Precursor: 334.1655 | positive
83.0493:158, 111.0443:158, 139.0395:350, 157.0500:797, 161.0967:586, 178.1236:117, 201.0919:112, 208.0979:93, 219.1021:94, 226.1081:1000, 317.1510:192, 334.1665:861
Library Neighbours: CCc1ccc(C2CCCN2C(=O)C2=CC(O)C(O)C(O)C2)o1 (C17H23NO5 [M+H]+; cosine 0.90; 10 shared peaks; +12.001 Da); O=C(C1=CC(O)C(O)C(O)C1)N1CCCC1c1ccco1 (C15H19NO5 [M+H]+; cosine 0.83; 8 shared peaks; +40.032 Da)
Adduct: [M+H]+
Candidate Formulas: C18H23NO5 (+1.8 ppm), C19H19N5O (-2.2 ppm), C16H25F2NO2S (+2.5 ppm), C8H22ClF2N9O (-6.5 ppm); 37 CHNOPSFCl formulas within 10 ppm
Formula: C18H23NO5
Precursor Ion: C18H24NO5+
Fragments: 226.1081 C11H16NO4+; 161.0967 C11H13O+; 157.0500 C7H9O4+
Groups: amide, alcohol, methoxy, benzene ring, pyrrolidine
Smiles: COc1ccc(C2CCCN2C(=O)C2=CC(O)C(O)C(O)C2)cc1
Instrument: Bruker timsTOF Pro 2
Collision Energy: 20 eV
Ccs: 176.1
